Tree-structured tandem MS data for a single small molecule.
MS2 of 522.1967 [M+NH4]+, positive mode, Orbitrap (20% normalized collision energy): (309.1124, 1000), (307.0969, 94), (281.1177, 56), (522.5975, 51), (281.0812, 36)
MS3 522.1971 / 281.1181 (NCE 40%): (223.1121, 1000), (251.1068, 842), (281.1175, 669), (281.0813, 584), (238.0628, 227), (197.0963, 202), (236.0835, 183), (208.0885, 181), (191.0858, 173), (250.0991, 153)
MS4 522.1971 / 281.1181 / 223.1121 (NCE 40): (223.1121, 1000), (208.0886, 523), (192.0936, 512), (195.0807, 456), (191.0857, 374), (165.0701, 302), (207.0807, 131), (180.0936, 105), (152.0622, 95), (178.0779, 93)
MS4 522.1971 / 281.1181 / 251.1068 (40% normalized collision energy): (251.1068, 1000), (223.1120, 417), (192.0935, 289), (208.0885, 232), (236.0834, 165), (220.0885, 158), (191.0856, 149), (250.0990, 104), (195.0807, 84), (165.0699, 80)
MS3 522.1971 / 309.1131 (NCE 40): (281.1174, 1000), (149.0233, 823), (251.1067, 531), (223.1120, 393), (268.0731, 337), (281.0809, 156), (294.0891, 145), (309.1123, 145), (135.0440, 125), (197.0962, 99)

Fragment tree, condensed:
C25H32NO11+, minus C7H15NO8 gives C18H17O3+, minus C2H2O2 gives C16H15O+
C25H32NO11+, minus C7H15NO8 gives C18H17O3+, minus CH2O gives C17H15O2+
C25H32NO11+, minus C6H15NO7 gives C19H17O4+
FORMULA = C25H28O11
NP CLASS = Shikimates and Phenylpropanoids; Lignans; Neolignans
SMILES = COc1cc(C(O)CCOC2OC(CO)C(O)C(O)C2O)cc2cc(-c3ccc4c(c3)OCO4)oc12
REPORTED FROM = Styrax obassis
